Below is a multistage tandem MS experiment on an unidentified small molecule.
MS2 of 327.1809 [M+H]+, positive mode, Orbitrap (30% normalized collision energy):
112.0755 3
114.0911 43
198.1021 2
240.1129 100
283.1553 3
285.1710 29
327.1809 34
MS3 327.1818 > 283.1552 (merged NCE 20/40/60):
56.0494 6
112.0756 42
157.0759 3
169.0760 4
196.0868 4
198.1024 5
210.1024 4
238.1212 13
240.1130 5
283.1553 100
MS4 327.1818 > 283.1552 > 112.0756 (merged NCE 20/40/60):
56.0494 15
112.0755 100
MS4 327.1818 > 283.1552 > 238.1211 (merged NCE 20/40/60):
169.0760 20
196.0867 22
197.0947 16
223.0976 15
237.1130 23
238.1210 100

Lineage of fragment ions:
C18H23N4O2+ -(C2H4O)-> C16H19N4O+ -(C10H9N3)-> C6H10NO+
C18H23N4O2+ -(C2H4O)-> C16H19N4O+ -(C2H5O)-> C14H14N4+
Q: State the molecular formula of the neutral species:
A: C18H22N4O2
Q: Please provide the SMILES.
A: CC(=O)c1c(C)nn2c3ccccc3n(CCN3CCOCC3)c12
Q: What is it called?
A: 1-[2-methyl-4-(2-morpholin-4-ylethyl)-4H-pyrazolo[1,5-a]benzimidazol-3-yl]ethanone
